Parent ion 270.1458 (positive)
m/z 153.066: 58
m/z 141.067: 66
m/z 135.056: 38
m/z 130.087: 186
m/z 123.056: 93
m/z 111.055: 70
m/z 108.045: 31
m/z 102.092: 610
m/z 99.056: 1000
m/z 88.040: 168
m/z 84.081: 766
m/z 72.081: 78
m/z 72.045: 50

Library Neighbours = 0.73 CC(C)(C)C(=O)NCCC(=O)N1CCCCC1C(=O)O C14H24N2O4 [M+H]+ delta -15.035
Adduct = [M+H]+
Neutral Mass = 269.1376
Formula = C12H19N3O4
Fragments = 130.087 C6H12NO2+; 102.092 C5H12NO+; 99.056 C4H7N2O+; 88.040 C3H6NO2+; 84.081 C5H10N+
Groups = carboxylic acid; amide; secondary amine
Smiles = O=C(O)C(CCC)NCCC(=O)Nc1cc(C)on1
Instrument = Bruker timsTOF Pro 2
Collision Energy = 40 eV
Ccs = 165.8
